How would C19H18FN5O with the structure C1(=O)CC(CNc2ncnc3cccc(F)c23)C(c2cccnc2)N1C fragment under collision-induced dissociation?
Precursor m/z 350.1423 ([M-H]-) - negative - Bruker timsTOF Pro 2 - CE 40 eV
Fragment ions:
Dominant (30-100%) at m/z 162.047 [C8H5FN3-].
Intermediate (5-30%) at m/z 129.046 [C8H5N2-] 135.036 156.056 [C9H6N3-] 350.143 [C19H17FN5O-].
Minor (0-5%) at m/z 144.055 [C8H6N3-] 149.051 [C8H6FN2-] 173.071 [C10H9N2O-] 176.064 [C9H7FN3-] 184.049 210.067 [C12H8N3O-].
CCS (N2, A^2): 182.3
